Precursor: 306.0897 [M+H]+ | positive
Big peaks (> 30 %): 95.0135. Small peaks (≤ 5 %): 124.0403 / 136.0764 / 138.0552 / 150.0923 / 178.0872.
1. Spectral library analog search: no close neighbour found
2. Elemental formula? C16H16ClNO3
3. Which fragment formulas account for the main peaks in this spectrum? 95.0135 C5H3O2+
4. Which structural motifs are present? amide, benzene ring, piperidine, furan, aryl chloride
5. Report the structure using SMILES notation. O=C(c1ccoc1)N1CCC(Oc2ccccc2Cl)CC1
6. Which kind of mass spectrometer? Bruker timsTOF Pro 2
7. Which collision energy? 40 eV
8. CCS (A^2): 168.6
